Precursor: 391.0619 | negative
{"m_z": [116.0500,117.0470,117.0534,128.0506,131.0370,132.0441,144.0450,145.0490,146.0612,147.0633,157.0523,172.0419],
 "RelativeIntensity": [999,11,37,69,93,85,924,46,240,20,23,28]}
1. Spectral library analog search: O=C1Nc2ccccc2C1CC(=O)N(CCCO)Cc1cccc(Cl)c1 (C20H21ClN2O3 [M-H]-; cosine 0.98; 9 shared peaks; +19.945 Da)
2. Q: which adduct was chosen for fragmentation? [M-H]-
3. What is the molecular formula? C19H18Cl2N2O3
4. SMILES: O=C1Nc2ccccc2C1CC(=O)N(CCO)Cc1ccc(Cl)c(Cl)c1
5. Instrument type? Bruker timsTOF Pro 2
6. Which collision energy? 60 eV
7. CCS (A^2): 186.1
